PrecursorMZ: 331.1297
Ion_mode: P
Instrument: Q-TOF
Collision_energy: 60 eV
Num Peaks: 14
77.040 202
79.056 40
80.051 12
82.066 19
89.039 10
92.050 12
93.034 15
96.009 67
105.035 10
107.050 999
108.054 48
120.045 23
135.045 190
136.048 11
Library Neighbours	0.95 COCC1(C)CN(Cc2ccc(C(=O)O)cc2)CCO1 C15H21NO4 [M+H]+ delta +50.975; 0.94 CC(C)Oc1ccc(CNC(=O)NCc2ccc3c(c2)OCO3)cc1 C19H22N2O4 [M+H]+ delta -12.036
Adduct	[M+H]+
Formula	C17H18N2O5
Diagnostic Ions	77.040 = phenyl
Smiles	c1cc(C(=O)O)ccc1CN(C)C(=O)c1ncoc1C1CCCO1
